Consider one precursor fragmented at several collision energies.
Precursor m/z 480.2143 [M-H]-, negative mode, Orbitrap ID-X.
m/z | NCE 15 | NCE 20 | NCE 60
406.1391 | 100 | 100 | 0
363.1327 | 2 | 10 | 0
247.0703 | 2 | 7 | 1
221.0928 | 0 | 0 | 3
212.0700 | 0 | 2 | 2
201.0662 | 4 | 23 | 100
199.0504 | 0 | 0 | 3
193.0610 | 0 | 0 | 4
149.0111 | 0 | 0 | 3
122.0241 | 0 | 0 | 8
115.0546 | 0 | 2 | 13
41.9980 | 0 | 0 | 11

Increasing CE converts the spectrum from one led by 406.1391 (C22H20N3O5-) to one led by 201.0662 (C11H9N2O2-).
Question: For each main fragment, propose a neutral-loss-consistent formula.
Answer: 406.1391 C22H20N3O5-, 201.0662 C11H9N2O2-, 115.0546 C9H7-, 41.9980 CNO-
Question: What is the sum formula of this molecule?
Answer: C26H31N3O6
Question: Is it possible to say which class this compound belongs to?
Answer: Organic acids and derivatives > Carboxylic acids and derivatives > Amino acids, peptides, and analogues
Question: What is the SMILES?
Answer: c1cccc2c1CN(C(=O)OC(C)(C)C)C(C(=O)NC(C)C(=O)Nc1ccc3c(c1)OCCO3)C2
